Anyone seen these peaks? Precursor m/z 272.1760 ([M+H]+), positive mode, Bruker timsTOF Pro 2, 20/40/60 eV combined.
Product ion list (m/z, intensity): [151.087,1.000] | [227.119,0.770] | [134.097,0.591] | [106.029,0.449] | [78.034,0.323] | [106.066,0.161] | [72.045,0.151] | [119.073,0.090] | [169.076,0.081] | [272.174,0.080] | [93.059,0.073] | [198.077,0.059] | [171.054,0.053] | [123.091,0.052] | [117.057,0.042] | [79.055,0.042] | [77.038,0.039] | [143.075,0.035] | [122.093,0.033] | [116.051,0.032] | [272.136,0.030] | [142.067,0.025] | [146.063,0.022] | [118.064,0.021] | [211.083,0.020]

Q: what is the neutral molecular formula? C16H21N3O
State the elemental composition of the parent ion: C16H22N3O+
In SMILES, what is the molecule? CCN(Cc1ccc(C(=O)N(C)C)[nH]1)c1ccccc1
